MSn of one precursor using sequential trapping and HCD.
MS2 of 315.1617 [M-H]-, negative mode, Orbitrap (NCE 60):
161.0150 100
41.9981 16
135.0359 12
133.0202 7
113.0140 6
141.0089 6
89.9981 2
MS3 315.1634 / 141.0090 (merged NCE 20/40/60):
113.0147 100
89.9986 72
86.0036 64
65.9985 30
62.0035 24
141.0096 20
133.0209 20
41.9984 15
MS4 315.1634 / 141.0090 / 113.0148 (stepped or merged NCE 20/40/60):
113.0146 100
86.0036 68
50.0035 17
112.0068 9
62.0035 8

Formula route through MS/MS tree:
C17H20FN4O-, minus C9H19FN2 gives C8HN2O-, minus CO gives C7HN2-
Formula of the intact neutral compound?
C17H21FN4O
Compound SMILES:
N#Cc1cc(NC(=O)N2CCC(CN3CCCC3)C2)ccc1F
